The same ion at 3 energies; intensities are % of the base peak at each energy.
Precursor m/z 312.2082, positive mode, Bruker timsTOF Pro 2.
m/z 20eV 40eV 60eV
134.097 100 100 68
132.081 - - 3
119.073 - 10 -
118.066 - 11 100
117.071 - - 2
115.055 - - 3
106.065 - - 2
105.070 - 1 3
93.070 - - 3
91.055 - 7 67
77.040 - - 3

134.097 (C9H12N+) rules the low-energy spectrum, and 118.066 (C8H8N+) rules the high-energy one.
adduct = [M+H]+
formula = C19H25N3O
name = 4-[({[2-(dimethylamino)phenyl]methyl}(methyl)amino)methyl]-N-methylbenzamide
smiles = CNC(=O)c1ccc(CN(C)Cc2ccccc2N(C)C)cc1
